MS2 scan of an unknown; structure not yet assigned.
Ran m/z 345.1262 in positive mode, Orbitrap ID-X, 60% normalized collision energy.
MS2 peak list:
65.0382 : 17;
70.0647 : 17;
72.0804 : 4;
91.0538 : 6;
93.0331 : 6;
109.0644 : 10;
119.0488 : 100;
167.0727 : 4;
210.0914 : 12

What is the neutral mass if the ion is [M+H]+? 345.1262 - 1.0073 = 344.1189 Da.
Formula: C18H20N2O3S, -1.6 ppm, RDBE 10 (one of 42 candidates at 5 ppm).
Identify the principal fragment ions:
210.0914 C14H12NO+, loss of C4H9NO2S
119.0488 C8H7O+, loss of C10H14N2O2S
91.0538 C7H7+, loss of C11H14N2O3S
72.0804 C4H10N+, loss of C14H11NO3S
70.0647 C4H8N+, loss of C14H13NO3S; pyrrolinium (proline/pyrrolidine immonium)
Assigned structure Cc1cccc(C(=O)Nc2ccc(S(=O)(=O)N3CCCC3)cc2)c1; molecular formula C18H20N2O3S.
